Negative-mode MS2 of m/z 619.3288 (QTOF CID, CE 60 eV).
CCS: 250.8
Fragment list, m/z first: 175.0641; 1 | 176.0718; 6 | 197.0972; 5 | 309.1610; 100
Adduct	[2M-H]-
Formula	C19H22N2O2
Precursor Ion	C38H43N4O4-
Groups	amide; phenol; aniline nitrogen; benzene ring; piperazine
Smiles	C1CN(c2cccc(C)c2)CCN1C(=O)c1ccc(C)c(O)c1
